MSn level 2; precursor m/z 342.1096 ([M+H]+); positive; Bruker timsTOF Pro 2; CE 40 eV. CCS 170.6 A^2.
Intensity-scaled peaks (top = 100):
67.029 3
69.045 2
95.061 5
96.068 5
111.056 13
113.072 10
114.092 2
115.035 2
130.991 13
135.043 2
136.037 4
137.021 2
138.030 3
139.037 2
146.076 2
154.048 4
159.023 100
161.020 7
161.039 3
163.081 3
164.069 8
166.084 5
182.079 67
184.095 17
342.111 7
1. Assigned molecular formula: C12H18F3N3O3S
2. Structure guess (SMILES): CCn1cc(S(=O)(=O)N2CCC(C(O)C(F)(F)F)CC2)cn1
3. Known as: 1-{1-[(1-ethyl-1H-pyrazol-4-yl)sulfonyl]piperidin-4-yl}-2,2,2-trifluoroethan-1-ol
